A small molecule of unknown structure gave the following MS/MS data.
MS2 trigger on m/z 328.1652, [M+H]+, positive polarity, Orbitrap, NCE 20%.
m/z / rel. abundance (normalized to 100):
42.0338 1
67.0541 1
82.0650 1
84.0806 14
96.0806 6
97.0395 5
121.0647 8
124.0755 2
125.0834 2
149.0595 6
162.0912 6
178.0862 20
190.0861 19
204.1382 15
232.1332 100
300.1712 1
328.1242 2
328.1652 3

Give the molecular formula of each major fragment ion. 232.1332 C14H18NO2+; 204.1382 C13H18NO+; 190.0861 C11H12NO2+; 178.0862 C10H12NO2+; 84.0806 C5H10N+
Peak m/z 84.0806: C5H10N+
For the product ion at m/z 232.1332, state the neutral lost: C4H4N2O
Are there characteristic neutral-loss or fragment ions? 84.0806 = tetrahydropyridinium (piperidine type)
What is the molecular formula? C18H21N3O3
double_bond_equivalents: 10
Tentative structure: c1cnc(OC2CCN(C(=O)COc3cccc(C)c3)CC2)cn1
